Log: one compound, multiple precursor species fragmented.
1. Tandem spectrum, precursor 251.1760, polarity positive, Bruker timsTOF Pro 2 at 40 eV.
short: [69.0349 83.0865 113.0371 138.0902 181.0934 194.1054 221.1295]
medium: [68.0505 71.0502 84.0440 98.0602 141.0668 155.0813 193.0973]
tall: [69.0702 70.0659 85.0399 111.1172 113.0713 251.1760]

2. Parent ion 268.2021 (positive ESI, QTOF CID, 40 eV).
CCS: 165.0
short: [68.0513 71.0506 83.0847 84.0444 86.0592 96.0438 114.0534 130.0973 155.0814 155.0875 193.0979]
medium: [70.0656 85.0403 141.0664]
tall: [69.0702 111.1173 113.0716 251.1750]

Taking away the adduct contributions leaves 267.1953 from 251.1760 as [M+H-NH3]+, 267.1948 from 268.2021 as [M+H]+.
Formula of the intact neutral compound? C14H25N3O2. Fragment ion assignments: from the [M+H-NH3]+ precursor, 113.0713 C5H9N2O+; 111.1172 C8H15+; 85.0399 C3H5N2O+; 70.0659 C4H8N+; 69.0702 C5H9+. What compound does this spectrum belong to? 3-(1-methylcycloheptaneamido)pyrrolidine-1-carboxamide. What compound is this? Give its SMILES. CC1(C(=O)NC2CCN(C(N)=O)C2)CCCCCC1.
